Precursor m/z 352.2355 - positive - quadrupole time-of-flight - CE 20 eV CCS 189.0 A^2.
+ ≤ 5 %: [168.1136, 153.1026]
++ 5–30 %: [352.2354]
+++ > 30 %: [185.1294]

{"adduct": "[M+H]+", "neutral_mass": "351.2270", "formula": "C17H29N5O3", "fragments": "185.1294 C9H17N2O2+", "name": "N-[1-(2-methoxyethyl)piperidin-4-yl]-4-(3-methyl-1,2,4-oxadiazol-5-yl)piperidine-1-carboxamide", "smiles": "COCCN1CCC(NC(=O)N2CCC(c3nc(C)no3)CC2)CC1"}
